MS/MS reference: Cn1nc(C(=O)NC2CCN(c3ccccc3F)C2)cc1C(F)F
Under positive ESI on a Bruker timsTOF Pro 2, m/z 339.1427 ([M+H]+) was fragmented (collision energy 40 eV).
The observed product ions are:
dominant: 164.088 159.037 [C6H5F2N2O+] 122.041 [C7H5FN+]
intermediate: 124.056 162.072 136.056 [C8H7FN+]
minor: 149.064 95.030 [C6H4F+] 339.143 [C16H18F3N4O+] 228.095 [C10H12F2N3O+] 144.081 [C10H10N+] 77.039 [C6H5+] 148.056 [C9H7FN+]
